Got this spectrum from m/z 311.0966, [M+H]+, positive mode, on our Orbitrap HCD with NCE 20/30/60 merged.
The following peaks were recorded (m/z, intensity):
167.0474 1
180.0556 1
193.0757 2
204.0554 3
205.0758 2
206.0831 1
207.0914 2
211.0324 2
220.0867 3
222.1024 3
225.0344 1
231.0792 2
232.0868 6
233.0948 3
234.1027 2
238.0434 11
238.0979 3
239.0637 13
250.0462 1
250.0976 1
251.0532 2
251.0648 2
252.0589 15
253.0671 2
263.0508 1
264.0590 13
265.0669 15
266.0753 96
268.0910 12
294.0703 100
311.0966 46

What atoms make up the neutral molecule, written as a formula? C16H14N4OS
Any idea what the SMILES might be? N#Cc1c(SCC(N)=O)nc2c(c1-c1cccnc1)CCC2
